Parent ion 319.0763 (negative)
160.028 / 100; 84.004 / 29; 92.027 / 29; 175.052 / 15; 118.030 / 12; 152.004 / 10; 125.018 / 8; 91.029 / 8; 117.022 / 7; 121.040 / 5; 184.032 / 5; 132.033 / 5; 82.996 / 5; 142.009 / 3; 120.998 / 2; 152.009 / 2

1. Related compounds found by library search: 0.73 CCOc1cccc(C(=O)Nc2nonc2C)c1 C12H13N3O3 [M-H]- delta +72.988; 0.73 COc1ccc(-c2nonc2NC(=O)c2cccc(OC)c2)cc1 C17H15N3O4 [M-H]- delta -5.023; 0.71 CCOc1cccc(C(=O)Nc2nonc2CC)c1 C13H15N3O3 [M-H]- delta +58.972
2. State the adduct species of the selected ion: [M-H]-
3. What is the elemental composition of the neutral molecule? C15H16N2O4S
4. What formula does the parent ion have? C15H15N2O4S-
5. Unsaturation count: 9
6. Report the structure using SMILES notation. O=C(OC)c1sc(NC(=O)c2cccc(OC)c2)nc1CC
7. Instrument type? Bruker timsTOF Pro 2
8. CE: 60 eV
9. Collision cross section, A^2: 180.3
